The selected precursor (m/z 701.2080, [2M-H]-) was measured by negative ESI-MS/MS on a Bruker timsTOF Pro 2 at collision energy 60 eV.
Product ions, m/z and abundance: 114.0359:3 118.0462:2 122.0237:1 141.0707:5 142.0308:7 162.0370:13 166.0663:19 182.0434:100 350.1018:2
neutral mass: 351.1082
formula: C18H16F3NO3
fragments: 182.0434 C6H7F3NO2-, 166.0663 C12H8N-, 162.0370 C6H6F2NO2-, 142.0308 C6H5FNO2-, 141.0707 C11H9-
smiles: O=C(O)C1CN(C(=O)Cc2ccc3ccccc3c2)CC1C(F)(F)F
